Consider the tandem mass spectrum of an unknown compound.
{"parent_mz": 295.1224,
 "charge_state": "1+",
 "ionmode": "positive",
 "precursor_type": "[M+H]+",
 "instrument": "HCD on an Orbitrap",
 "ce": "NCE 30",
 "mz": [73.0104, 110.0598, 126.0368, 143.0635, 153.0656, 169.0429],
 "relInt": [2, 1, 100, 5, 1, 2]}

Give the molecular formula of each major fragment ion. 143.0635 C6H11N2S+; 126.0368 C6H8NS+
Deduce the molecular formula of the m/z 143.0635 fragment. C6H11N2S+
Which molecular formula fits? C13H18N4O2S
Calc. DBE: 7
Structure, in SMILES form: CCc1onc(C)c1NC(=O)NC(C)c1ncc(C)s1
Structure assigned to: 3-(5-ethyl-3-methyl-1,2-oxazol-4-yl)-1-[1-(5-methyl-1,3-thiazol-2-yl)ethyl]urea
